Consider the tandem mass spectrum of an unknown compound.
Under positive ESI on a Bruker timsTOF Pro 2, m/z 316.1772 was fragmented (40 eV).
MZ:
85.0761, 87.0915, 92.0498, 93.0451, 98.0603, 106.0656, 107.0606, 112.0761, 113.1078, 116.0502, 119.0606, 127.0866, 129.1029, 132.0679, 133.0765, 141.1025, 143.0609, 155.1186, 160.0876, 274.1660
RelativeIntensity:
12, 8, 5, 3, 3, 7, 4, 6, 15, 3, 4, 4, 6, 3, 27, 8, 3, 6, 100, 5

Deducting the [M+H]+ adduct from the precursor gives 316.1772 - 1.0073 = 315.1699 Da.
A 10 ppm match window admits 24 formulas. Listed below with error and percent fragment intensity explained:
C16H21N5O2 +1.3 ppm, 100%
C13H22FN5O3 -2.4 ppm, 53%
C14H20F3N5 +9.0 ppm, 85%
Since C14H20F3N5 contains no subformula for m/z 155.1186, and C16H21N5O2 yields C8H15N2O+, the latter is preferred.
Best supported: C16H21N5O2, mass error +1.3 ppm, RDBE 9.
Working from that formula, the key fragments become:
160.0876 C9H10N3+, loss of C7H12N2O2
141.1025 C7H13N2O+, loss of C9H9N3O
113.1078 C6H13N2+, loss of C10H9N3O2
87.0915 C4H11N2+, loss of C12H11N3O2
85.0761 C4H9N2+, loss of C12H13N3O2
Rough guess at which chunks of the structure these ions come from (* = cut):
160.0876 *C(C)n1cc(-n2cccc2)cn1
141.1025 *C(C)C(=O)N1CCN(*)CC1
87.0915 *N1CCN(*)CC1
85.0761 *N1CCN(*)CC1
Annotated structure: 1-(4-acetylpiperazin-1-yl)-2-[4-(1H-pyrrol-1-yl)-1H-pyrazol-1-yl]propan-1-one (C16H21N5O2), CC(=O)N1CCN(C(=O)C(C)n2cc(-n3cccc3)cn2)CC1
Isomers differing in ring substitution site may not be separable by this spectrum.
